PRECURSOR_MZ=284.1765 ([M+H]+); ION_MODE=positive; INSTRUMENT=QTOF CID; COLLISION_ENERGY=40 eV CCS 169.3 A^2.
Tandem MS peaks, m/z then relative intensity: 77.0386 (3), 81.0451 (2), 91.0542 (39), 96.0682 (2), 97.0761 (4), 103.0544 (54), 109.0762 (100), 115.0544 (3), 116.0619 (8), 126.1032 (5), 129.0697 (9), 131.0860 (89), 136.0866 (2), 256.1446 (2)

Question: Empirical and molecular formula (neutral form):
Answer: C17H21N3O
Question: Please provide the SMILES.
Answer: Cn1ccnc1CCNC(=O)C1(c2ccccc2)CCC1
